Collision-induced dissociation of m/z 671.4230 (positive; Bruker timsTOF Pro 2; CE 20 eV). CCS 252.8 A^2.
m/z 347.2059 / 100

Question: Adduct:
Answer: [2M+Na]+
Question: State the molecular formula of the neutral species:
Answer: C16H28N4O3
Question: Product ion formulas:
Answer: 347.2059 C16H28N4NaO3+
